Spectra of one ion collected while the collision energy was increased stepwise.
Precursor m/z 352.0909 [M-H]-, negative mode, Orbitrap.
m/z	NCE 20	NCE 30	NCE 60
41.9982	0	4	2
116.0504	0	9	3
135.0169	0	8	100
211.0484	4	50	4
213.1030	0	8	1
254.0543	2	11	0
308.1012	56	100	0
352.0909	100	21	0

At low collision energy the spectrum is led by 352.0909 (C16H13F3N3O3-); at high energy, 135.0169 (C4H2F3N2-) takes over.
Q: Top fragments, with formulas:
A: 308.1012 C15H13F3N3O-, 254.0543 C11H7F3N3O-, 211.0484 C10H6F3N2-, 135.0169 C4H2F3N2-
Q: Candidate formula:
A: C16H14F3N3O3
Q: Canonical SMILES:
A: O=C(O)C1CCN(C(=O)c2cccc(-n3ccc(C(F)(F)F)n3)c2)C1
